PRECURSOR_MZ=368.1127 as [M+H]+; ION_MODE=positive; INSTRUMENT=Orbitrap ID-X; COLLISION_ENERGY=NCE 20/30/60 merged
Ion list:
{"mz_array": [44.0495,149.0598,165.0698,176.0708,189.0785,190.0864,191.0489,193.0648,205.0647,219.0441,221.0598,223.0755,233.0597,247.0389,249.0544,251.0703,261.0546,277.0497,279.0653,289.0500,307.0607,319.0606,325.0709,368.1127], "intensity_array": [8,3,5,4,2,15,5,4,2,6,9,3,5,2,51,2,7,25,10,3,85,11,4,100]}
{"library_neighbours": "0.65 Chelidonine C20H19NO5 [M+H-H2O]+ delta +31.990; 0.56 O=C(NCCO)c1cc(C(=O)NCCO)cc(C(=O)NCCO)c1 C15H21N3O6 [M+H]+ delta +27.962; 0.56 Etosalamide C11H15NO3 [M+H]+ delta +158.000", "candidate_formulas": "C20H17NO6 (-0.4 ppm), C15H24Cl2FN3S (+0.6 ppm), C18H17ClF3N3 (-2.4 ppm), C12H25Cl2F2N3OS (-2.5 ppm), C12H20F2N5O2PS (+3.0 ppm); 53 CHNOPSFCl formulas within 5 ppm", "formula": "C20H17NO6", "fragments": "307.0607 C18H11O5+; 277.0497 C17H9O4+; 249.0544 C16H9O3+", "class": "Alkaloids and derivatives / Phthalide isoquinolines", "groups": "lactone, tertiary amine, benzene ring", "smiles": "CN1CCc2cc3c(cc2C1C1OC(=O)c2c1ccc1c2OCO1)OCO3", "name": "bicuculline", "reported_from": "Fumaria parviflora, Fumaria vaillantii and others"}
